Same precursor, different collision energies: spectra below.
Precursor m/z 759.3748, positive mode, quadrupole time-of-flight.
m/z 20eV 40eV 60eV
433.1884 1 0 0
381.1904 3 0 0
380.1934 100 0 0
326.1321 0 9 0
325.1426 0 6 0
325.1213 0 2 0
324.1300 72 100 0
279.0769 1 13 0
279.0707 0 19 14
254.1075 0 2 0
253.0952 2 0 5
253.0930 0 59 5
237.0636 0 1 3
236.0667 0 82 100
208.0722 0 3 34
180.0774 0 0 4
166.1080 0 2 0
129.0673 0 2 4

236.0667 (C10H10N3O4+) becomes the base peak at high energy, while 380.1934 (C17H26N5O5+) holds that role at low energy.
{"adduct": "[2M+H]+", "fragments": "380.1934 C17H26N5O5+; 324.1300 C13H18N5O5+; 253.0930 C10H13N4O4+; 236.0667 C10H10N3O4+; 208.0722 C9H10N3O3+", "formula": "C17H25N5O5", "smiles": "CCNC(=O)NC(=O)Cn1nc2c(cc1=O)CN(C(=O)OC(C)(C)C)CC2"}
